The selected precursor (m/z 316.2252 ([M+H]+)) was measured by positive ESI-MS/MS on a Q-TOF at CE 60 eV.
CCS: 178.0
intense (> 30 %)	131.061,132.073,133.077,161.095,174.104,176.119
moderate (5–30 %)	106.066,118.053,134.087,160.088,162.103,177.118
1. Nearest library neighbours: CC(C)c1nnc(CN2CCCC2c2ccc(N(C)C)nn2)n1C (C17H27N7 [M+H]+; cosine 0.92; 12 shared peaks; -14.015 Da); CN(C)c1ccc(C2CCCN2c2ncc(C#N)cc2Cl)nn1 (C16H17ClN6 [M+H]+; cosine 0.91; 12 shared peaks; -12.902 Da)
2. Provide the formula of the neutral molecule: C16H25N7
3. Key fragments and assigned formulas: 176.119 C10H14N3+; 174.104 C10H12N3+; 161.095 C9H11N3+; 160.088 C9H10N3+; 134.087 C8H10N2+; 133.077 C8H9N2+; 131.061 C8H7N2+; 118.053 C7H6N2+
4. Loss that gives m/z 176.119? C6H12N4
5. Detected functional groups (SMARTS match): tertiary amine, pyrrolidine
6. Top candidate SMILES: CCn1c(C)nnc1CN1CCCC1c1ccc(N(C)C)nn1
